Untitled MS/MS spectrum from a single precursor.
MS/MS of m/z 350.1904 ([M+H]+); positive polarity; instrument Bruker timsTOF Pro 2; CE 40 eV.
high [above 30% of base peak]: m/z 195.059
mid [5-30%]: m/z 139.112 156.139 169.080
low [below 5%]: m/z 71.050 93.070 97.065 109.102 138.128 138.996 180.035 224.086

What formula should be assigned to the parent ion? C18H28N3O2S+
Seeing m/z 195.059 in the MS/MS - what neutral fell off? C9H17NO
Elemental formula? C18H27N3O2S
Functional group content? urea, thiazole
Putative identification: N-{4,4-dimethyl-4H,5H,6H-cyclopenta[d][1,3]thiazol-2-yl}-3,3-dimethyl-2-(oxolan-2-yl)azetidine-1-carboxamide
What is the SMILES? CC1(C)CCc2sc(NC(=O)N3CC(C)(C)C3C3CCCO3)nc21
